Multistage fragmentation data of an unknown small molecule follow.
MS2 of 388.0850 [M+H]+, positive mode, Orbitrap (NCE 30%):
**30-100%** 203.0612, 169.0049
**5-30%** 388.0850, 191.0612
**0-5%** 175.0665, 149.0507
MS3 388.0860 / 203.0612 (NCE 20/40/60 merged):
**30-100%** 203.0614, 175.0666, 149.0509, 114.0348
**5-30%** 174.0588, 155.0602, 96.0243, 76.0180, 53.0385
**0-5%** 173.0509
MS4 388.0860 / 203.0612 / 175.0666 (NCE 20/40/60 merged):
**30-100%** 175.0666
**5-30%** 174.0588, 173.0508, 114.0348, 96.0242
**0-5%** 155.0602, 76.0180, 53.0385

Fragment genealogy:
C19H16ClFN3O3+, minus C8H8ClNO2 gives C11H8FN2O+, minus CO gives C10H8FN2+
formula	C19H15ClFN3O3
smiles	C1CN(C(=O)c2cc(Cl)ccc2OC)Cc2c1nc1ccc(F)cn1c2=O
